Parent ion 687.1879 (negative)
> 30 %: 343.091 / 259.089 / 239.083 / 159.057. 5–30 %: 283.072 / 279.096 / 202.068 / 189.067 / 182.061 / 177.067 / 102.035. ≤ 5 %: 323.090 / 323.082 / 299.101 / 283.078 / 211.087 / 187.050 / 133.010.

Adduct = [2M-H]-
Formula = C15H15F3N2O4
Fragments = 343.091 C15H14F3N2O4-; 189.067 C10H9N2O2-; 177.067 C9H9N2O2-; 159.057 C9H7N2O-; 102.035 C7H4N-
Smiles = CNC(=O)c1cccc(C(=O)N2CC(C(=O)O)C(C(F)(F)F)C2)c1
Instrument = Bruker timsTOF Pro 2
Collision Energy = 60 eV
Ccs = 235.5
